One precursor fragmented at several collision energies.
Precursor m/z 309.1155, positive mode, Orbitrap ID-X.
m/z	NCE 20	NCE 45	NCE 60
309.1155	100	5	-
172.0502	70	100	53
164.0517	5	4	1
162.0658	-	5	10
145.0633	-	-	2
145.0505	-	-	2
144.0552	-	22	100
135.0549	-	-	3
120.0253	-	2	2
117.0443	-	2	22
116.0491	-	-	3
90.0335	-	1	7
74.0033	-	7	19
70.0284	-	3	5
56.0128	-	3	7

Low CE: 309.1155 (C14H15F2N4O2+) most intense. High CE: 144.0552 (C8H6N3+) most intense.
1. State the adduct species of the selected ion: [M+H]+
2. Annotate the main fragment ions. 172.0502 C9H6N3O+, 144.0552 C8H6N3+
3. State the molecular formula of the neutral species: C14H14F2N4O2
4. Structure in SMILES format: O=C(c1ccc(-c2ncn[nH]2)cc1)N1CCOC(C(F)F)C1
